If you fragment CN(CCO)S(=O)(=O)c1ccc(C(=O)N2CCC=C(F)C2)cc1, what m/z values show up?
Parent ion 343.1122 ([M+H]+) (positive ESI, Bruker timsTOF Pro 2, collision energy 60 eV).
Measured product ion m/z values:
**M (5-30%)** 205.091	184.991
**S (30-100%)** 176.089 [C11H11FN+]	174.073	161.065	160.056 [C10H7FN+]	135.048	128.062	119.074	117.057	109.046	104.025 [C7H4O+]
CCS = 181.5
